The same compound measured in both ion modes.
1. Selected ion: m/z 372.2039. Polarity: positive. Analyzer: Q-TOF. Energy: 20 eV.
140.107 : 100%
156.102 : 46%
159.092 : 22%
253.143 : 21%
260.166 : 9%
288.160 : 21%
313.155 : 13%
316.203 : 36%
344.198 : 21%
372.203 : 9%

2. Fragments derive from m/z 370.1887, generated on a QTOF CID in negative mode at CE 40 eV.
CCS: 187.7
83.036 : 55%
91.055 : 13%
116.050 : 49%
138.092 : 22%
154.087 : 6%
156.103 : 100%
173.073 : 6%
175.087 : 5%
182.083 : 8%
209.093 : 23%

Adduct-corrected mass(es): 371.1966 from 372.2039 as [M+H]+, 371.1960 from 370.1887 as [M-H]-.
Formula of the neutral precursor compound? C19H25N5O3. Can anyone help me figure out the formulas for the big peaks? from the [M-H]- precursor, 156.103 C8H14NO2-, 138.092 C8H12NO-, 116.050 C8H6N-, 91.055 C7H7-, 83.036 C2H3N4-. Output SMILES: Cc1nnnn1C(Cc1ccccc1)C(=O)N1CCCC(CCC(=O)O)C1.
